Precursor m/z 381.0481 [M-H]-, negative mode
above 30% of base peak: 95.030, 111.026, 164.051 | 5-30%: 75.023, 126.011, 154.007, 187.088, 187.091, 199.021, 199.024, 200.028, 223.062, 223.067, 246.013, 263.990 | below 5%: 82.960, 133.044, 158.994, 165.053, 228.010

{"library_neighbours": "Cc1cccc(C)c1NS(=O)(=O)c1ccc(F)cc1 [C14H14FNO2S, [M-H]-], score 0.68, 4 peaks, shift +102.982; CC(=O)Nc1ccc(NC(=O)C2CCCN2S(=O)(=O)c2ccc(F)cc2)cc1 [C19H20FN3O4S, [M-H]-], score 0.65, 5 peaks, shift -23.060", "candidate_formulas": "C17H16ClFN2O3S (-0.1 ppm), C11H24Cl2N2O4S2 (-0.2 ppm), C11H19F4N2O2PS2 (-2.1 ppm), C12H12FN8O2PS (+7.4 ppm); 201 CHNOPSFCl formulas within 10 ppm", "formula": "C17H16ClFN2O3S", "fragments": "223.062 C11H12ClN2O-; 187.088 C11H11N2O-; 126.011 C6H5ClN-; 95.030 C6H4F-; 75.023 C6H3-", "smiles": "O=C(c1ccc(Cl)cc1NS(=O)(=O)c1ccccc1F)N1CCCC1", "instrument": "Bruker timsTOF Pro 2", "collision_energy": "60 eV", "ccs": "182.9"}
